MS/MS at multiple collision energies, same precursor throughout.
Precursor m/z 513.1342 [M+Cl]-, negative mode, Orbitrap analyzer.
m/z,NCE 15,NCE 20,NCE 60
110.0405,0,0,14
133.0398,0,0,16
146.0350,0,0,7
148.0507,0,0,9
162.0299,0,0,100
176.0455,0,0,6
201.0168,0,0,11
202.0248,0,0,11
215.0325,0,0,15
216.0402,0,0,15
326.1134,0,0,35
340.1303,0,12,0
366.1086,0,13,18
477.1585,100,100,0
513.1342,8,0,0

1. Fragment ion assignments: 477.1585 C25H22FN4O5-; 366.1086 C19H16N3O5-; 340.1303 C18H18N3O4-; 326.1134 C17H16N3O4-; 110.0405 C6H5FN-
2. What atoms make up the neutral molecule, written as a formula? C25H23FN4O5
3. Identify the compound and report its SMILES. c1cc(F)ccc1NC(=O)Cn1c(=O)n(CCc2ccc(OC)c(OC)c2)c(=O)c2ncccc21
